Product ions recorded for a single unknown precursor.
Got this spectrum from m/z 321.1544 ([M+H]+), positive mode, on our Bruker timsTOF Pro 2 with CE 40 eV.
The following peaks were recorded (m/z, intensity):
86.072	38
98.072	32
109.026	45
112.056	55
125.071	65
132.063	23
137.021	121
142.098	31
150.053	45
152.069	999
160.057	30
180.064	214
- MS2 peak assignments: 180.064 C7H9F3NO+; 152.069 C6H9F3N+; 150.053 C6H7F3N+; 137.021 C5H4F3O+; 125.071 C6H9N2O+; 112.056 C6H7FN+; 109.026 C4H4F3+; 86.072 C3H8N3+
- Fragment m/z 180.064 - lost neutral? C6H11N3O
- State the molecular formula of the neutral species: C13H19F3N4O2
- Equivalents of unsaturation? 5
- Contained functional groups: amide; tertiary amine; pyrrolidine; trifluoromethyl
- Write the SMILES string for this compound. CCc1nc(CCNC(=O)C2CN(C)CC2C(F)(F)F)no1
